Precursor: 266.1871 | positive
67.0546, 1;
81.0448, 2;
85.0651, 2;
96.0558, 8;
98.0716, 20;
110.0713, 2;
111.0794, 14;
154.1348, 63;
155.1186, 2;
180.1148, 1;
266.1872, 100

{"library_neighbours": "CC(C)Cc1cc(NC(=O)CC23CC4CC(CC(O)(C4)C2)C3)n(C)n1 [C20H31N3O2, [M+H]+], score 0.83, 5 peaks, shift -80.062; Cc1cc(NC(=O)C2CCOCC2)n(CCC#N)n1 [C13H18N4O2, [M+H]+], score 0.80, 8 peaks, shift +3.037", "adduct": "[M+H]+", "formula": "C14H23N3O2", "fragments": "154.1348 C8H16N3+; 98.0716 C4H8N3+; 96.0558 C4H6N3+", "groups": "amide, pyrazole", "name": "N-[1-methyl-3-(2-methylpropyl)-1H-pyrazol-5-yl]oxane-4-carboxamide", "smiles": "CC(C)Cc1cc(NC(=O)C2CCOCC2)n(C)n1", "instrument": "Bruker timsTOF Pro 2", "collision_energy": "20/40/60 eV combined", "ccs": "168.5"}
